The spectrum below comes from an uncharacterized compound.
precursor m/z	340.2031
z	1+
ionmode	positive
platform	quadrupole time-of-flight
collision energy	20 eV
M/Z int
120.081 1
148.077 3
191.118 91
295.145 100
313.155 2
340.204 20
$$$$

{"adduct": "[M+H]+", "formula": "C20H25N3O2", "smiles": "c1(NC(=O)CNc2cc(C(=O)N(C)C)ccc2C)ccccc1CC"}
